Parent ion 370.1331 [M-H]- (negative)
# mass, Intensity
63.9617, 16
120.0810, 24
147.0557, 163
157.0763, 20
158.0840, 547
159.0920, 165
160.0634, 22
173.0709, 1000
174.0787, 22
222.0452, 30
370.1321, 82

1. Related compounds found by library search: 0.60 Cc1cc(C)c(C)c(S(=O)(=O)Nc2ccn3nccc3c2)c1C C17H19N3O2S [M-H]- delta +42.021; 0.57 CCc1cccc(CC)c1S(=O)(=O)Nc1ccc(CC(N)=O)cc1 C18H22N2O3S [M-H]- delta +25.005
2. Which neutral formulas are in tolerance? C13H22ClN9S (-1.0 ppm), C10H25N7O4S2 (-1.5 ppm), C14H26FNO7S (-2.8 ppm), C18H21N5O2S (-3.3 ppm), C10H22FN7O5S (+4.5 ppm); 38 CHNOPSFCl formulas within 5 ppm
3. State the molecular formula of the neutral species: C18H21N5O2S
4. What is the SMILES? Cc1cccc(C)c1NS(=O)(=O)c1c(C)cc(C)c(-n2cnnn2)c1C
5. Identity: N-(2,6-dimethylphenyl)-2,4,6-trimethyl-3-(1H-tetraazol-1-yl)benzenesulfonamide
6. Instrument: Orbitrap ID-X, MSn scans merged into one pseudo-MS2
7. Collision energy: NCE 20/30/40/60 merged
